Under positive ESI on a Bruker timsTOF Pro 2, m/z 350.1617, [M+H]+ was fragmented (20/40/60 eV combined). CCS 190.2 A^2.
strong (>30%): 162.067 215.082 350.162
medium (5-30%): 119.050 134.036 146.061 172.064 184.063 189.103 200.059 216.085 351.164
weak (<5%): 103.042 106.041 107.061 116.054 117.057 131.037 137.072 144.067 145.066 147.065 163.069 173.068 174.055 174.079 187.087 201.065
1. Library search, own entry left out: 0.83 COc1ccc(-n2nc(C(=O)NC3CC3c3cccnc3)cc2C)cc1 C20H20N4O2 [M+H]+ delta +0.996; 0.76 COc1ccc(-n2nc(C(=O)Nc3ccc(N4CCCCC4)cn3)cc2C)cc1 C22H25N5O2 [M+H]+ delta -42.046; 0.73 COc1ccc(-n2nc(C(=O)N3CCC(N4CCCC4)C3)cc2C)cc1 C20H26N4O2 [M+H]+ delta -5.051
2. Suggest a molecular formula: C19H19N5O2
3. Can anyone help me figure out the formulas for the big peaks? 215.082 C12H11N2O2+, 200.059 C9H6N5O+, 189.103 C11H13N2O+, 184.063 C9H6N5+, 174.079 C8H8N5+, 172.064 C8H6N5+, 162.067 C8H8N3O+, 134.036 C6H4N3O+
4. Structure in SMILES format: COc1ccc(-n2nc(C(=O)Nc3cnc(C4CC4)nc3)cc2C)cc1
